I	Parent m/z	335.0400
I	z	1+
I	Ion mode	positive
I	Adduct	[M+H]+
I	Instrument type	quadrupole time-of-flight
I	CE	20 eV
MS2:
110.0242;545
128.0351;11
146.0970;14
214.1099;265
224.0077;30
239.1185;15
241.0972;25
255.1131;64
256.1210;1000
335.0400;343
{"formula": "C15H15BrN2O2", "groups": "amide; benzene ring; aryl bromide", "smiles": "Cc1cc(Br)c2c(c1)CCCN2C(=O)c1coc(C)n1"}
